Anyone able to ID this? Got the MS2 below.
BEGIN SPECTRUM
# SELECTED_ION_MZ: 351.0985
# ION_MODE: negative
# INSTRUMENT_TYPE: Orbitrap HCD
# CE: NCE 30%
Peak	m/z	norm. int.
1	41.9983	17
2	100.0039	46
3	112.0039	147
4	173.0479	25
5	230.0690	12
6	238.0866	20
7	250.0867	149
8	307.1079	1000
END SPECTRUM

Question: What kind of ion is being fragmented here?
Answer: [M-H]-
Question: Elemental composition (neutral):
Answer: C19H16N2O5
Question: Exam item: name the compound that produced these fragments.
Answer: Roxadustat
Question: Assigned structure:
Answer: Cc1nc(C(=O)NCC(=O)O)c(O)c2ccc(Oc3ccccc3)cc12
